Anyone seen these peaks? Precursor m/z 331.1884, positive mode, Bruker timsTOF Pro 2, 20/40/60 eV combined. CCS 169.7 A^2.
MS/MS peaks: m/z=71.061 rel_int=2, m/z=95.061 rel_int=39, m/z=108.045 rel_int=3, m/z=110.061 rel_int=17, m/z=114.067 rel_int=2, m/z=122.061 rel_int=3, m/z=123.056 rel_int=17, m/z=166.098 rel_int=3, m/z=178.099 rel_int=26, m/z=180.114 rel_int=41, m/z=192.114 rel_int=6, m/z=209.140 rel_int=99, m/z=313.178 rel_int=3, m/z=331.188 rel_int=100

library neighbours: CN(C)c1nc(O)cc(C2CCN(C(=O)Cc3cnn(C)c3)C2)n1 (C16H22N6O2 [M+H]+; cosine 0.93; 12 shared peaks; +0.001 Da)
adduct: [M+H]+
neutral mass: 330.1804
candidate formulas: C16H22N6O2 (+2.1 ppm), C12H27FN2O7 (+2.7 ppm), C18H31ClOS (+8.2 ppm), C24H23F (+8.3 ppm); 37 CHNOPSFCl formulas within 10 ppm
formula: C16H22N6O2
precursor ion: C16H23N6O2+
fragments: 209.140 C10H17N4O+; 180.114 C9H14N3O+; 178.099 C9H12N3O+; 110.061 C6H8NO+; 95.061 C5H7N2+
smiles: CN(C)c1nc(O)cc(C2CCN(C(=O)Cc3ccn(C)n3)C2)n1
